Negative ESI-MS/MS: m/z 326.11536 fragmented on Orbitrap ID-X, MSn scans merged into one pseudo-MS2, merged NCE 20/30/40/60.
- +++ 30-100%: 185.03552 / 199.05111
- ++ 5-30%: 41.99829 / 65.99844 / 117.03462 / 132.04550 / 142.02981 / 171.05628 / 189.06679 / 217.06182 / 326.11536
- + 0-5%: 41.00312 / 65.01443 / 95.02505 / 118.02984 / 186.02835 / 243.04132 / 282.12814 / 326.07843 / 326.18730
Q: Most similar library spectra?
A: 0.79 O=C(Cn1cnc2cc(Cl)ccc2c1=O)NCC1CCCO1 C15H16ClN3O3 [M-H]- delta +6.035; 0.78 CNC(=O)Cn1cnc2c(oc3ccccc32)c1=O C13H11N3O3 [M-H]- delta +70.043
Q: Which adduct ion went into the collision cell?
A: [M-H]-
Q: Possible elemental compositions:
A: C12H20F3N3O2S (-0.6 ppm), C13H24F2NO2PS (-2.2 ppm), C17H17N3O4 (+2.2 ppm), C13H21F3NO3P (+4.7 ppm); 23 CHNOPSFCl formulas within 5 ppm
Q: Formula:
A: C17H17N3O4
Q: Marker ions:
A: 41.99829 = cyanate
Q: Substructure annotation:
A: amide; benzene ring; furan; pyrimidine
Q: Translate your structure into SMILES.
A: c12ncn(CC(=O)NC3CCOCC3)c(=O)c1oc1ccccc12
